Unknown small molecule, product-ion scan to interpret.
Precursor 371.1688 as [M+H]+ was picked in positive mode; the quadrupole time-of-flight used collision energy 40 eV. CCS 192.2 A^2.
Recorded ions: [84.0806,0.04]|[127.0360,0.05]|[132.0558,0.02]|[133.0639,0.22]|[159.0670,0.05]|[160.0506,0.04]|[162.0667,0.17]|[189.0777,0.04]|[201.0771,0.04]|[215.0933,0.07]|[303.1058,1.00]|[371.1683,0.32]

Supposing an [M+H]+ ion, M works out to 371.1688 - 1.0073 = 370.1615 Da.
formula_candidates=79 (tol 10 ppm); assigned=C20H20F2N4O; error=+2.7 ppm; rdbe=12
Subformula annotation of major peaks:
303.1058 C15H13F2N4O+, loss of C5H8
215.0933 C11H11N4O+, loss of C9H10F2
201.0771 C10H9N4O+, loss of C10H12F2
189.0777 C9H9N4O+, loss of C11H12F2
162.0667 C8H8N3O+, loss of C12H13F2N
160.0506 C8H6N3O+, loss of C12H15F2N
159.0670 C8H7N4+, loss of C12H14F2O
127.0360 C7H5F2+, loss of C13H16N4O
84.0806 C5H10N+, loss of C15H11F2N3O
Assign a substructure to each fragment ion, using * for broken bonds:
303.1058 *N(Cc1cc(F)ccc1F)C(=O)c1cnc2c(c1)ncn2C
189.0777 *CN(*)C(=O)c1cnc2c(c1)ncn2C
162.0667 *C(=O)c1cnc2c(c1)ncn2C
160.0506 *C(=O)c1cnc2c(c1)ncn2C
What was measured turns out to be C1CCC(N(Cc2cc(F)ccc2F)C(=O)c2cnc3c(c2)ncn3C)C1, i.e. C20H20F2N4O.
